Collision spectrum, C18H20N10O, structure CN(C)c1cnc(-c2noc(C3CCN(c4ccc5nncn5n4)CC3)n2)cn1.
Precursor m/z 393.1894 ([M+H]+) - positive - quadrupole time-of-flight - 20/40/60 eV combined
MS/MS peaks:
INTENSE (>30%): [393.1901 [C18H21N10O+] 148.0625 [C6H6N5+] 202.1098 [C10H12N5+] 230.1045 [C11H12N5O+] 164.0941 [C7H10N5+]]
MODERATE (5-30%): [95.0610 [C5H7N2+] 174.0781 [C8H8N5+] 121.0518 [C5H5N4+]]
FAINT (<5%): [80.0380 [C4H4N2+] 146.0471 [C6H4N5+] 212.0943 [C11H10N5+]]
